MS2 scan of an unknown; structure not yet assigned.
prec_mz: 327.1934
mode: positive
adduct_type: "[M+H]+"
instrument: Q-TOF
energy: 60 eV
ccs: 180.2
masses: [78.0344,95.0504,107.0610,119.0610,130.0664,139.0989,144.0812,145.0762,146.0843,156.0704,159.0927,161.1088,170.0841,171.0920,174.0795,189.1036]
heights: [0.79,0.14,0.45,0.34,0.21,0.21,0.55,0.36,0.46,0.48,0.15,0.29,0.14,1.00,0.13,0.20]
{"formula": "C17H22N6O", "smiles": "Cc1nnc(NC(=O)C2CN(c3ccccn3)CC2C)n1C1CC1"}
